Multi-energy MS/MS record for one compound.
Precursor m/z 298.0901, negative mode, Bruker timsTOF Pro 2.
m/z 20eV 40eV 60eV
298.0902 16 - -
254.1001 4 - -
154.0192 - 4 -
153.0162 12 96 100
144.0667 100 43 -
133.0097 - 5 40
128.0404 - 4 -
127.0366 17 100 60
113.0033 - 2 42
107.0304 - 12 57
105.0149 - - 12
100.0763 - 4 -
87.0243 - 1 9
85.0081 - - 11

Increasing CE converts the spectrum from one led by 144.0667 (C6H10NO3-) to one led by 153.0162 (C8H3F2O-).
Adduct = [M-H]-
Formula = C14H15F2NO4
Smiles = O=C(O)CC1CN(C(=O)Cc2cc(F)ccc2F)CCO1
